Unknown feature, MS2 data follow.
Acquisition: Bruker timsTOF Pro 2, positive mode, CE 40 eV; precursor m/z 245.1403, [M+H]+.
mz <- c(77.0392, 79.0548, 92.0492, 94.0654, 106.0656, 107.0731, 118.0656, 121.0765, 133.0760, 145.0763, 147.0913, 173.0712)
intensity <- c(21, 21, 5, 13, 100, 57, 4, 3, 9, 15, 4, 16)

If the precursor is [M+H]+, then M = 245.1403 - 1.0073 = 244.1330 Da.
10 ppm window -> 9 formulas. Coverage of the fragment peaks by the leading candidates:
C5H18ClFN8 +1.3 ppm, 88%
C10H17FN4O2 -2.2 ppm, 82%
C13H16N4O +2.5 ppm, 100%
C11H21N2O2P -4.3 ppm, 82%
Formula C13H16N4O matches the most product ion signal (+2.5 ppm, 8 rings plus double bonds).
Assigned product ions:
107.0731 C7H9N+, loss of C6H8N3O
106.0656 C7H8N+, loss of C6H9N3O
94.0654 C6H8N+, loss of C7H9N3O
92.0492 C6H6N+, loss of C7H11N3O
77.0392 C6H5+, loss of C7H12N4O
Observed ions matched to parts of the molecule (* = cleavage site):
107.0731 *Cc1cncc(C)c1
106.0656 *Cc1cncc(C)c1
94.0654 *c1cncc(C)c1
92.0492 *c1cncc(C)c1
Match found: C13H16N4O / CCOc1cc(NCc2cncc(C)c2)ncn1
